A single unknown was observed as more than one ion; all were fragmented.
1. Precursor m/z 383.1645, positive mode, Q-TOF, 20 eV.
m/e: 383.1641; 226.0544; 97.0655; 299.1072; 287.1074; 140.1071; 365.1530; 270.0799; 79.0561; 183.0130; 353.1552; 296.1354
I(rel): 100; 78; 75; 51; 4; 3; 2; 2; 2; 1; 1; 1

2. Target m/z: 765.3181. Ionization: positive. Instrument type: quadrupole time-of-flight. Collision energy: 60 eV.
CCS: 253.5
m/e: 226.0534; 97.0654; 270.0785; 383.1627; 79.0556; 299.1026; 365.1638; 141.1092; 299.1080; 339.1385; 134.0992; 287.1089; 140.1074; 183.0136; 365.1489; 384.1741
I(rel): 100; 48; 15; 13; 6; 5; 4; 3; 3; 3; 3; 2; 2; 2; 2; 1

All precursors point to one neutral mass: 382.1572 from 383.1645 as [M+H]+; 382.1554 from 765.3181 as [2M+H]+.
Q: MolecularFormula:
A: C18H26N2O5S
Q: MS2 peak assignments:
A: from the [M+H]+ precursor, 299.1072 C13H19N2O4S+, 287.1074 C12H19N2O4S+, 226.0544 C10H12NO3S+, 140.1071 C8H14NO+, 97.0655 C6H9O+
Q: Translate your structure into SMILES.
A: CCNS(=O)(=O)c1ccc(C)c(C(=O)N2CCOC3(CCCOC3)C2)c1
Q: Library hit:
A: 3-{1,8-dioxa-4-azaspiro[5.5]undecane-4-carbonyl}-N-ethyl-4-methylbenzene-1-sulfonamide
